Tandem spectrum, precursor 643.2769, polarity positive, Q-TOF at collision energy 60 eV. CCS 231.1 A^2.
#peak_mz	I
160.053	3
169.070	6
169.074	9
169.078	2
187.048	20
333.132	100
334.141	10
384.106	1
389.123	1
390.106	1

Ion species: [2M+Na]+
What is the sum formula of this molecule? C17H18N4O2
Which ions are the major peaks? 333.132 C17H18N4NaO2+, 187.048 C8H8N2NaO2+, 169.074 C9H10N2Na+
SMILES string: COc1ccc(C)nc1NC(=O)N(C)Cc1ccc(C#N)cc1
